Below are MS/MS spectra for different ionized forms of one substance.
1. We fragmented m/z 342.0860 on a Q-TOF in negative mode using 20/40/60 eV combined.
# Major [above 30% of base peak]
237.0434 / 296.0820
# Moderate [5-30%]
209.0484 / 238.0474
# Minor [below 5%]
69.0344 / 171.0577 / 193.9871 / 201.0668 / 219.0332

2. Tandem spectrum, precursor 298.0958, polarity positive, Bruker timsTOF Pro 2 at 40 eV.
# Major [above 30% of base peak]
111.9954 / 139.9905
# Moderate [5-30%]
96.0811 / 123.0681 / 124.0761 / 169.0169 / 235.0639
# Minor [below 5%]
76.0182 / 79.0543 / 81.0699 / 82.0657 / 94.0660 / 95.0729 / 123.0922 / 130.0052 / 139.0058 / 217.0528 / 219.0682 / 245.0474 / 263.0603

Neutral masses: 297.0878 from 342.0860 as [M+HCOO]-; 297.0885 from 298.0958 as [M+H]+.
- What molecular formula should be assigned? C13H16ClN3O3
- Major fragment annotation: from the [M+HCOO]- precursor, 296.0820 C13H15ClN3O3-, 237.0434 C11H10ClN2O2-, 209.0484 C10H10ClN2O-, 201.0668 C11H9N2O2-
- Resolved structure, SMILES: NC(=O)CC1(O)CCCN(C(=O)c2ccc(Cl)cn2)C1
- Name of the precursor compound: 2-[1-(5-chloropyridine-2-carbonyl)-3-hydroxypiperidin-3-yl]acetamide
